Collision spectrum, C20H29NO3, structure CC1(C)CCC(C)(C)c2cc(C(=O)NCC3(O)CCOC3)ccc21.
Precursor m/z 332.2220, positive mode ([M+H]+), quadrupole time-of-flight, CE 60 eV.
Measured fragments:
{"mz_array": [91.055, 116.063, 117.071, 129.071, 130.078, 131.086, 143.086, 145.102, 157.102, 172.125, 200.120, 215.143], "intensity_array": [44, 34, 30, 27, 25, 77, 26, 49, 57, 100, 35, 79]}
CCS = 190.6
